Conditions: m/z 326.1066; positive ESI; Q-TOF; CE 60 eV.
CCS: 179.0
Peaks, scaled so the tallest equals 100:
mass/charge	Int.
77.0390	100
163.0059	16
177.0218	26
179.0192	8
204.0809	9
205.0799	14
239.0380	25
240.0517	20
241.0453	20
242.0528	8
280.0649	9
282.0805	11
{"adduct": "[M+H]+", "neutral_losses": "C4H9NO (morpholine) to 239.0380", "formula": "C18H16ClN3O", "smiles": "Clc1ccc2nc(N3CCOCC3)nc(-c3ccccc3)c2c1"}
